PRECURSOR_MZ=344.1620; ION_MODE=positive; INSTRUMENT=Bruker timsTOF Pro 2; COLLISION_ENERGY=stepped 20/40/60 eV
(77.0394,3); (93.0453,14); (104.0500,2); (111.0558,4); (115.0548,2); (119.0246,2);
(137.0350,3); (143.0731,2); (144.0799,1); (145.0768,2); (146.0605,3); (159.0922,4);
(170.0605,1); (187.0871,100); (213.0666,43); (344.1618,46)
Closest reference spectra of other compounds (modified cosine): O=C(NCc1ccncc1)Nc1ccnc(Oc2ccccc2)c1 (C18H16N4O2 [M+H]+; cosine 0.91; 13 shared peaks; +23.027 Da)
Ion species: [M+H]+
What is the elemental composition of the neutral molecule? C18H21N3O4
Which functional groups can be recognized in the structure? methoxy; urea; benzene ring; pyridine
What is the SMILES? C1(OC)CCOCC1NC(=O)Nc1ccnc(Oc2ccccc2)c1
